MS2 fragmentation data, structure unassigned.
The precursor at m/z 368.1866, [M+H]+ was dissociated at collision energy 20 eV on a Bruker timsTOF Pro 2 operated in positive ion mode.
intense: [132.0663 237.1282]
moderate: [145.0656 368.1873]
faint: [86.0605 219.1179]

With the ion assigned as [M+H]+, the free molecule has mass 368.1866 - 1.0073 = 367.1793.
Considering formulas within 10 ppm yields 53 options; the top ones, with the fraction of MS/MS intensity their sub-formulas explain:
C13H27FN5O4P +2.3 ppm, 93%
C22H25NO4 +2.6 ppm, 100%
C12H23F2N7O4 +3.7 ppm, 93%
C15H22FN7O3 +6.8 ppm, 100%
Parsimony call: C22H25NO4 (+2.6 ppm, RDBE 11) beats C15H22FN7O3, which covers the fragments equally but needs more heteroatom kinds.
Candidate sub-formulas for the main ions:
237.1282 C17H17O+, loss of C5H9NO3
219.1179 C17H15+, loss of C5H11NO4
145.0656 C10H9O+, loss of C12H17NO3
132.0663 C5H10NO3+, loss of C17H16O
86.0605 C4H8NO+, loss of C18H18O3
The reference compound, O=C(CC(Cc1ccccc1)Cc1ccccc1)N1CCOCC1C(=O)O, has the formula C22H25NO4.
